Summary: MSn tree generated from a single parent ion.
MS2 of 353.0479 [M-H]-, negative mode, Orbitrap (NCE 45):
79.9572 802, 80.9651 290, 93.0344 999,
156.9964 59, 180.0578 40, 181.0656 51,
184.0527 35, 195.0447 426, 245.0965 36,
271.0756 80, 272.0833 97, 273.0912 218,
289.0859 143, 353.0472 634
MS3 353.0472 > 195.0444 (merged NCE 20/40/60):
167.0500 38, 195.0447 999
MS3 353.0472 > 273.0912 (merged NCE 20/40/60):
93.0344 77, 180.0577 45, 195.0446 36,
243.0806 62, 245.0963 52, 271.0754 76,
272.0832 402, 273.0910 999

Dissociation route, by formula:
C19H13O5S- -(C6H6O3S)-> C13H7O2-
C19H13O5S- -(O3S)-> C19H13O2-
Formula	C19H14O5S
Smiles	O=C1C=CC(=C(c2ccc(O)cc2)c2ccccc2S(=O)(=O)O)C=C1
